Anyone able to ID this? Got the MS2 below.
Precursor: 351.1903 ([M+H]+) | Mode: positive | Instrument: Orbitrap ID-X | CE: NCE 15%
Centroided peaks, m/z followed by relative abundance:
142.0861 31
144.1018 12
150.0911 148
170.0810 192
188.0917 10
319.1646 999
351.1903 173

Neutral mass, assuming [M+H]+: 351.1903 - 1.0073 = 350.1830 Da.
Formula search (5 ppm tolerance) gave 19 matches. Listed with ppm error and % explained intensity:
C13H27ClN6O3 -0.8 ppm, 89%
C16H28F2N2O2S -2.7 ppm, 100%
C18H26N2O5 -3.3 ppm, 100%
Parsimony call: C18H26N2O5 (-3.3 ppm, RDBE 7) beats C16H28F2N2O2S, which covers the fragments equally but needs more heteroatom kinds.
Peak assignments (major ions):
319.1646 C17H23N2O4+, loss of methanol (CH4O)
170.0810 C8H12NO3+, loss of C10H15NO2
150.0911 C9H12NO+, loss of C9H15NO4
142.0861 C7H12NO2+, loss of C11H15NO3
Parts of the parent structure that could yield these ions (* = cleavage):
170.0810 *C(=O)N1CCC(C)(C(=O)O)CC1
142.0861 *N1CCC(C)(C(=O)O)CC1
Best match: COc1cccc(C(CNC(=O)N2CCC(C)(C(=O)O)CC2)OC)c1 [C18H26N2O5]
